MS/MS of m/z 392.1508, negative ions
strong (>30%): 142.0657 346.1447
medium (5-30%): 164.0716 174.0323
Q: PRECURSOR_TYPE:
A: [M+HCOO]-
Q: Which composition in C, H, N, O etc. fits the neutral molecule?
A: C22H21NO3
Q: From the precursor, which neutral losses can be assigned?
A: CH2O2 (formic acid from the adduct) to 346.1447
Q: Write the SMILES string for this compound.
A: c1cc(OCC)ccc1C(=O)CCC(=O)Nc1cccc2ccccc12
Q: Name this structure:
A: 4-(4-ethoxyphenyl)-N-(1-naphthyl)-4-oxobutanamide
Q: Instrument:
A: Orbitrap ID-X, MSn scans merged into one pseudo-MS2
Q: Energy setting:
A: merged NCE 15/20/40/60
